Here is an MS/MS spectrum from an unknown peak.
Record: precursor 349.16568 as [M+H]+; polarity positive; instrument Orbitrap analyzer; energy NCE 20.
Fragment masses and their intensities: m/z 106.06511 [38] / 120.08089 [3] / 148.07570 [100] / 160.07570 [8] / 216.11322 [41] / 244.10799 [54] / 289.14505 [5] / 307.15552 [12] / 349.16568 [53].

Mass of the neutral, [M+H]+ basis: 349.16568 - 1.0073 = 348.1584 Da
Formula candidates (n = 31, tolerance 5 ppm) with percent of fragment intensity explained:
C10H18F2N10O2 +0.5 ppm, 100%
C20H20N4O2 -0.6 ppm, 100%
C11H22FN8O2P -1.0 ppm, 100%
C17H21FN4O3 -3.9 ppm, 94%
Equal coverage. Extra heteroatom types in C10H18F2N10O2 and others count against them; C20H20N4O2 stands (-0.6 ppm, RDBE 13).
How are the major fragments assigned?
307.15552 C18H19N4O+, loss of C2H2O
244.10799 C13H14N3O2+, loss of C7H7N
216.11322 C12H14N3O+, loss of C8H7NO
148.07570 C9H10NO+, loss of C11H11N3O
106.06511 C7H8N+, loss of C13H13N3O2
Which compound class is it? Phenylpyrrolidines
This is 4-{5-[3-(dimethylamino)phenyl]-1,2,4-oxadiazol-3-yl}-1-phenylpyrrolidin-2-one (C20H20N4O2): CN(C)c1cccc(-c2nc(C3CC(=O)N(c4ccccc4)C3)no2)c1
